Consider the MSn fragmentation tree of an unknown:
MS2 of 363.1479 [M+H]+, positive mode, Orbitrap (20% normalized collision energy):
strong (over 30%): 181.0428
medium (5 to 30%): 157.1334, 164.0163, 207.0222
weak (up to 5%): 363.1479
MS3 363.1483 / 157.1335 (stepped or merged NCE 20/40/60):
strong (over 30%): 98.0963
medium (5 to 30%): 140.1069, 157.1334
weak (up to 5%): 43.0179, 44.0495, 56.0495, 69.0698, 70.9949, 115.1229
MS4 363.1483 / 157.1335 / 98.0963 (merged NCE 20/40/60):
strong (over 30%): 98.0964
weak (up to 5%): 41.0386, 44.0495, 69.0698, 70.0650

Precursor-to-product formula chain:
C17H23N4O3S+, minus C9H6N2O2S gives C8H17N2O+, minus C2H5NO gives C6H12N+
What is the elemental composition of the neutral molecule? C17H22N4O3S
Compound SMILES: CC(=O)N1CCC(CNC(=O)NCc2csc(-c3ccco3)n2)CC1
